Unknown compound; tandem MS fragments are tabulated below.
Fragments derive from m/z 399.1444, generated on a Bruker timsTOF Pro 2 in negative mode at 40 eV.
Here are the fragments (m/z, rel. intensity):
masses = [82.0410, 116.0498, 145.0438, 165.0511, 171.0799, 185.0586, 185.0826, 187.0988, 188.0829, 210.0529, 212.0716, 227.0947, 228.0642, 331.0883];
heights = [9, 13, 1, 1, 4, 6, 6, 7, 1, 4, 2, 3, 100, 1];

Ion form [M-H]-; neutral M computed as 399.1444 + 1.0073 = 400.1517.
10 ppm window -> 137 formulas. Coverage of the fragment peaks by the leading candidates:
C16H17FN10O2 -0.8 ppm, 99%
C21H19F3N4O +1.5 ppm, 99%
C19H16N10O +2.1 ppm, 99%
Product-ion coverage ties C21H19F3N4O with C19H16N10O; formula assigned as C21H19F3N4O (+1.5 ppm, RDBE 13).
Key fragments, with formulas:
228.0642 C11H9F3NO-, loss of C10H9N3
210.0529 C11H7F3N-, loss of C10H11N3O
187.0988 C10H11N4-, loss of C11H7F3O
185.0826 C10H9N4-, loss of C11H9F3O
185.0586 C10H8F3-, loss of C11H10N4O
116.0498 C8H6N-, loss of C13H12F3N3O
82.0410 C3H4N3-, loss of C18H14F3NO
Fragment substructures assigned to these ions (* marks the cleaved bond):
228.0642 *NC(=O)C1CC1c1ccc(C(F)(F)F)cc1
187.0988 *NC(c1ccccc1)c1n[nH]c(C)n1
185.0826 *NC(c1ccccc1)c1n[nH]c(C)n1
185.0586 *C1CC1c1ccc(C(F)(F)F)cc1
The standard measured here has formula C21H19F3N4O and structure Cc1nc(C(NC(=O)C2CC2c2ccc(C(F)(F)F)cc2)c2ccccc2)n[nH]1.
